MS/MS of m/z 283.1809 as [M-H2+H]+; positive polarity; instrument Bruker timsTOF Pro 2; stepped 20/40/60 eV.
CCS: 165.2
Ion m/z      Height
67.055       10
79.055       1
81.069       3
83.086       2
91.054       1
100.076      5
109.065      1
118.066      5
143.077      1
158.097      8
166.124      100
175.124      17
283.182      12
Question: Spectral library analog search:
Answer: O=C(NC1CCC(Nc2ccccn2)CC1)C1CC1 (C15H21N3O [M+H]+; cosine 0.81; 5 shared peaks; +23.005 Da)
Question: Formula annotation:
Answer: C18H24N2O
Question: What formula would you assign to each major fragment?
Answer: 175.124 C11H15N2+, 166.124 C10H16NO+, 67.055 C5H7+
Question: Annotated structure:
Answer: CC(CNC(=O)CC1C=CCC1)N1CCc2ccccc21
